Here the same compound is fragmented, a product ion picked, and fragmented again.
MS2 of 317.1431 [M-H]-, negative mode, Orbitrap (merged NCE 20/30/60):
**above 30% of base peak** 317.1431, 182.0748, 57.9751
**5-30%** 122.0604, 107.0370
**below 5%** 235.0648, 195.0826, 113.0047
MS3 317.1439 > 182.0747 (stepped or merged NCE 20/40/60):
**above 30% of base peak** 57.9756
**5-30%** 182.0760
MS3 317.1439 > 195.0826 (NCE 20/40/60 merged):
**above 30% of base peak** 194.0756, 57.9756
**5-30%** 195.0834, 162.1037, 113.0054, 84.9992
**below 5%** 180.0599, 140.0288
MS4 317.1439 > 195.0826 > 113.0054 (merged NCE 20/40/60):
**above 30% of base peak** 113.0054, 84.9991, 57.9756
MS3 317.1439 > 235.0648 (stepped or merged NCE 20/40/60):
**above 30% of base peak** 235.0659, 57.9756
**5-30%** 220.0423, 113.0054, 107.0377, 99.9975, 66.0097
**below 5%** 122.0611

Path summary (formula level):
C16H21N4OS- -(C8H9NO)-> C8H12N3S-
C16H21N4OS- -(C6H10)-> C10H11N4OS-
{"formula": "C16H22N4OS", "smiles": "COc1cccc(NCc2n[nH]c(=S)n2C2CCCCC2)c1"}
